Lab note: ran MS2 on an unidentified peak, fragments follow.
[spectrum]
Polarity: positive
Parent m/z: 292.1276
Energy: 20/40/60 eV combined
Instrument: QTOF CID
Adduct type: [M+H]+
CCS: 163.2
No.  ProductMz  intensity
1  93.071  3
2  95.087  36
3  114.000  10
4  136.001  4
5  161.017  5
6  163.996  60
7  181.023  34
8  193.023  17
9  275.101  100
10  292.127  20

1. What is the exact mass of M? 291.1195
2. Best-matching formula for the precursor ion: C12H17F3N3O2+
3. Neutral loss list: H3N (ammonia) to 275.101
4. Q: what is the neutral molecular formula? C12H16F3N3O2
5. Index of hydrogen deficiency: 5
6. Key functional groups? amide; primary amine; trifluoromethyl
7. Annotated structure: NC1(CNC(=O)c2ncoc2C(F)(F)F)CCCCC1
